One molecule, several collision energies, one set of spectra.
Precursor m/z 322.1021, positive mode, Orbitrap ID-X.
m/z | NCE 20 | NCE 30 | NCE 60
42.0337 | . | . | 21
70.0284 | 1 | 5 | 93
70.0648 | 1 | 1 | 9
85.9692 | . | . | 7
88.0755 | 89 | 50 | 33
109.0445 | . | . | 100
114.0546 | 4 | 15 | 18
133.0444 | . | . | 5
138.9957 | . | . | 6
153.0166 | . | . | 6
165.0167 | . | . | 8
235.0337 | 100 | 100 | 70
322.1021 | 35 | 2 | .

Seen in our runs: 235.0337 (C11H8FN2OS+) tops the low-energy scan, 109.0445 (C7H6F+) tops the high-energy scan.
{"adduct": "[M+H]+", "formula": "C15H16FN3O2S", "smiles": "O=C(Nc1ncc(Cc2cccc(F)c2)s1)N1CCOCC1"}
